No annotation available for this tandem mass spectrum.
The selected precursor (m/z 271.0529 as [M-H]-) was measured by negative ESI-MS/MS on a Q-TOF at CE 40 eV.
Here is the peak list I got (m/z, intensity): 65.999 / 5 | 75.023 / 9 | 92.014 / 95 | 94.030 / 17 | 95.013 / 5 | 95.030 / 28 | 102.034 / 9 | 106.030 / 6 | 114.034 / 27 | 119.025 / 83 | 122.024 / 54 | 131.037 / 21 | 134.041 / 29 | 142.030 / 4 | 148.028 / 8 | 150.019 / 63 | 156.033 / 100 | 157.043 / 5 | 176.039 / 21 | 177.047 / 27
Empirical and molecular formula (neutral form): C14H9FN2O3. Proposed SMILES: O=C(Nc1cc(-c2ccccc2F)no1)c1ccoc1.
